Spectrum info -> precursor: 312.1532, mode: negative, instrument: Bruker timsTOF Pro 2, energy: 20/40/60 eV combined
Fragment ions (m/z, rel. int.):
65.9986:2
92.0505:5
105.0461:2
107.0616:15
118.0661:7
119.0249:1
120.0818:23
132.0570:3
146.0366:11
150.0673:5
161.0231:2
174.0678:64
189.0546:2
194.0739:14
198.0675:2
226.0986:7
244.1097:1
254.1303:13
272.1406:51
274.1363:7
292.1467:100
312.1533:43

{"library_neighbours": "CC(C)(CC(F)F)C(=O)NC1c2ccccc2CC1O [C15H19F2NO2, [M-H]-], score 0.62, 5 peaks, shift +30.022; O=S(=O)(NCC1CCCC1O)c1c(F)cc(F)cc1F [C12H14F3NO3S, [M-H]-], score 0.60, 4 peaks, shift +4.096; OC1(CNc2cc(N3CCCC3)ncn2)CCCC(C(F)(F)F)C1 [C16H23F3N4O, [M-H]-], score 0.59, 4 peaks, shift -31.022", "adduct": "[M-H]-", "candidate_formulas": "C15H21F2N3O2 (+0.9 ppm), C20H24ClN (+2.4 ppm), C8H18F3N9O (+5.9 ppm); 27 CHNOPSFCl formulas within 10 ppm", "formula": "C15H21F2N3O2", "precursor_ion": "C15H20F2N3O2-", "rdbe": "6", "smiles": "n1[nH]c2c(c1C(=O)NCC(F)(F)C1(O)CCCCC1)CCC2"}
